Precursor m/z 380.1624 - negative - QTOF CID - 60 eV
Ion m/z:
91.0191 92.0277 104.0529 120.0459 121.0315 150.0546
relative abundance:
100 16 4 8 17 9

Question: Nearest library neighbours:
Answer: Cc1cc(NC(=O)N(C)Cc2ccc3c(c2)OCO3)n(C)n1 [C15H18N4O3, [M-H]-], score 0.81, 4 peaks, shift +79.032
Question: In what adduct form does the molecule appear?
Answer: [M-H]-
Question: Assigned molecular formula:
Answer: C21H23N3O4
Question: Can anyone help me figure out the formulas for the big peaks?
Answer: 121.0315 C7H5O2-, 120.0459 C7H6NO-, 104.0529 C7H6N-, 91.0191 C6H3O-
Question: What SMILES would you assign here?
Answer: CC(Nc1ccc(N2CCCC2=O)cc1)C(=O)NCc1ccc2c(c1)OCO2
